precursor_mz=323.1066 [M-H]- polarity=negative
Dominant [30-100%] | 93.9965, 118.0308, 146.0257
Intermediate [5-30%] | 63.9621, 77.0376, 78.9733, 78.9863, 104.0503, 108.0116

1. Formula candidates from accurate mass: C15H20N2O4S (-1.5 ppm), C16H21FN2S2 (+2.6 ppm), C8H17F5N6S (-5.2 ppm); 61 CHNOPSFCl formulas within 10 ppm
2. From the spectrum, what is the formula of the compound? C15H20N2O4S
3. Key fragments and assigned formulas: 146.0257 C8H4NO2-; 118.0308 C7H4NO-; 93.9965 CH4NO2S-
4. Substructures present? amide, sulfonamide, furan, alkyne
5. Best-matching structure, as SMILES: c1(CNS(C)(=O)=O)ccc(C(=O)N(CC#C)C2CCCC2)o1
6. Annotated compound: N-cyclopentyl-5-(methanesulfonamidomethyl)-N-(prop-2-yn-1-yl)furan-2-carboxamide
7. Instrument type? Bruker timsTOF Pro 2
8. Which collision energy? 60 eV
9. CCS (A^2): 185.4
